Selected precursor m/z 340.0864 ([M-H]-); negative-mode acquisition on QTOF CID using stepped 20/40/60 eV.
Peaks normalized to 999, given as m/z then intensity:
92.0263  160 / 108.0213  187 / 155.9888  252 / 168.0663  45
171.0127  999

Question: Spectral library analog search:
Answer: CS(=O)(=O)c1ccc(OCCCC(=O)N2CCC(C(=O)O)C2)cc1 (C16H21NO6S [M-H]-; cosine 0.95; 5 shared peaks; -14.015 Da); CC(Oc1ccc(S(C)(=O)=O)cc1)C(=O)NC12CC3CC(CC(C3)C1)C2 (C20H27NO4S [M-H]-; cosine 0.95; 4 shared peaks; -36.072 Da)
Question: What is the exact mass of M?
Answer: 341.0933
Question: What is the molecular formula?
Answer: C15H19NO6S
Question: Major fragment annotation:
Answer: 171.0127 C7H7O3S-; 168.0663 C8H10NO3-; 155.9888 C6H4O3S-; 108.0213 C6H4O2-; 92.0263 C6H4O-
Question: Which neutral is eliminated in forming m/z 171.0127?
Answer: C8H11NO3
Question: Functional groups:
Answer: carboxylic acid, amide, sulfone, benzene ring, pyrrolidine
Question: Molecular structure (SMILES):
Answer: CS(=O)(=O)c1ccc(OCCC(=O)N2CCC(C(=O)O)C2)cc1
